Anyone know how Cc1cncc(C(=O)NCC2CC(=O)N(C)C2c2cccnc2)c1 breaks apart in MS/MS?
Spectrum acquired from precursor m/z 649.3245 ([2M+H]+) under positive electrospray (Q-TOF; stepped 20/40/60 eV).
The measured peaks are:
120.0448 101 C7H6NO+
146.0587 32 C9H8NO+
149.0709 23 C8H9N2O+
177.1051 123
189.1005 33 C11H13N2O+
325.1657 999 C18H21N4O2+
